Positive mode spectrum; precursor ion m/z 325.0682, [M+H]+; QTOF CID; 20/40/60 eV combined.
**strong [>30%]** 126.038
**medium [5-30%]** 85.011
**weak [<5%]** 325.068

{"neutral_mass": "324.0602", "formula": "C14H16N2O3S2", "smiles": "Cc1nc(C(C)NC(=O)c2ccc(S(C)(=O)=O)cc2)cs1"}
